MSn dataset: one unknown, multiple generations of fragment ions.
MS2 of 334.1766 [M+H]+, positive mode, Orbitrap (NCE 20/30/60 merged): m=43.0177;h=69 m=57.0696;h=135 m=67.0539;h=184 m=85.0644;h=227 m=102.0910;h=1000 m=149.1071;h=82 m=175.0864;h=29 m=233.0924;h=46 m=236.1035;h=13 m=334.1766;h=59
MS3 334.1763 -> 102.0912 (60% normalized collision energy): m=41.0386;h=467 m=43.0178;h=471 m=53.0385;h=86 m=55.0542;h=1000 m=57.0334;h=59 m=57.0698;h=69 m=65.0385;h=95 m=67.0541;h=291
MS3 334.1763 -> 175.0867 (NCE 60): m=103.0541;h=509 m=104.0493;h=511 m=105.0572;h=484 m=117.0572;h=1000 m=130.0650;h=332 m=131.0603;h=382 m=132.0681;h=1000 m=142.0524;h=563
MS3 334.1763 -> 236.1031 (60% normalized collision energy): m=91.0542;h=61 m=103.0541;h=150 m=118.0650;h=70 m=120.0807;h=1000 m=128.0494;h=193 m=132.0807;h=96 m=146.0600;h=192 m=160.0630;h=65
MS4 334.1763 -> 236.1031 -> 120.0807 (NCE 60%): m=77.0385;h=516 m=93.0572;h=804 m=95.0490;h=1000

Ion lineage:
C17H24N3O4+ -(C12H12N2O3)-> C5H12NO+
C17H24N3O4+ -(C7H13NO3)-> C10H11N2O+
C17H24N3O4+ -(C6H10O)-> C11H14N3O3+ -(C3H4N2O3)-> C8H10N+
1. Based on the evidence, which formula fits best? C17H23N3O4
2. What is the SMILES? O(C)C(=O)N1CCc2ccc(NC(=O)NC3CCOCC3)cc2C1
